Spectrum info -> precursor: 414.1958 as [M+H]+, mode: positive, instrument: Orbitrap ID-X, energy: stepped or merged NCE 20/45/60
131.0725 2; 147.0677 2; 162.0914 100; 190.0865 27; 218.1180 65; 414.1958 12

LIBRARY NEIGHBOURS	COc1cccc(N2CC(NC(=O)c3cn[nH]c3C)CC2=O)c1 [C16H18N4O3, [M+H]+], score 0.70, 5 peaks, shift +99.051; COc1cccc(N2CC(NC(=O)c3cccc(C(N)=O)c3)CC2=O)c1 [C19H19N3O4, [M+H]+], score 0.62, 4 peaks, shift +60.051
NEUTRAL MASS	413.1870
CANDIDATE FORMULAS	C16H30F3N5S2 (-2.3 ppm), C23H28ClN3O2 (+3.7 ppm), C26H24FN3O (-4.4 ppm); 45 CHNOPSFCl formulas within 5 ppm
FORMULA	C23H28ClN3O2
FRAGMENTS	218.1180 C13H16NO2+, 190.0865 C11H12NO2+, 162.0914 C10H12NO+
SMILES	COc1cccc2c1CCC(=O)N2CCCN1CCN(c2cccc(Cl)c2)CC1
